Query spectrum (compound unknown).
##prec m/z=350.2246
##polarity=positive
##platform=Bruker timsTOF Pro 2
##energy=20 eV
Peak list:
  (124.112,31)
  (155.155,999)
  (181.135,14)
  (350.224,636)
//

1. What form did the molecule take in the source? [M+H]+
2. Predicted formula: C19H28FN3O2
3. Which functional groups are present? methoxy; tertiary amine; urea; benzene ring; pyrrolidine; aryl fluoride
4. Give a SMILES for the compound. COc1ccc(F)cc1C(C)NC(=O)N1CCCC1C1CCCN1C
